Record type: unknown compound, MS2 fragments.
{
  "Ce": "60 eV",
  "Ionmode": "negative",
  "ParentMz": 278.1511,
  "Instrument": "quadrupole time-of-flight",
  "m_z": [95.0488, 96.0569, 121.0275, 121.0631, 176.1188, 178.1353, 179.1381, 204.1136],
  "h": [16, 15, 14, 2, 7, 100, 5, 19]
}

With [M-H]- as the ion type, we get M = 278.1511 + 1.0073 = 279.1584.
Elemental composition C14H21N3O3 (+0.3 ppm, RDBE 6), picked from 12 formulas within 10 ppm.
My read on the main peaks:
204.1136 C11H14N3O-, loss of C3H6O2
178.1353 C10H16N3-, loss of C4H4O3
176.1188 C10H14N3-, loss of C4H6O3
96.0569 C4H6N3-, loss of C10H14O3
Fragment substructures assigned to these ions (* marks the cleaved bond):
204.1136 *C(=O)Nc1cc(CC2CCCCC2)n[nH]1
178.1353 *Nc1cc(CC2CCCCC2)n[nH]1
176.1188 *Nc1cc(CC2CCCCC2)n[nH]1
96.0569 *Cc1cc(N*)[nH]n1
With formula C14H21N3O3, the structure that explains the spectrum is O=C(O)CCC(=O)Nc1cc(CC2CCCCC2)n[nH]1.
